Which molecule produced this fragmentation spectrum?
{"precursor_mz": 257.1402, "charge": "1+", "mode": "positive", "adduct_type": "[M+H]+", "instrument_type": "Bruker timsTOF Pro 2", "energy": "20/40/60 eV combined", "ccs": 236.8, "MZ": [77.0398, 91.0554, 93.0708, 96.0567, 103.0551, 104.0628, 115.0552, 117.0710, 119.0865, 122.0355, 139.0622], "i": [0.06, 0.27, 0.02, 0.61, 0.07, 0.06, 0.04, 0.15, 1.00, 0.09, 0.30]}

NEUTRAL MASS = 256.1324
PRECURSOR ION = C14H17N4O+
FRAGMENTS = 139.0622 C5H7N4O+, 122.0355 C5H4N3O+, 119.0865 C9H11+, 117.0710 C9H9+, 104.0628 C8H8+, 103.0551 C8H7+, 96.0567 C4H6N3+, 91.0554 C7H7+
DIAGNOSTIC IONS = 91.0554 = benzyl/tropylium, 77.0398 = phenyl
FORMULA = C14H16N4O
RDBE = 9
GROUPS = urea, benzene ring
SMILES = Cc1ccccc1C(C)NC(=O)Nc1cccnn1
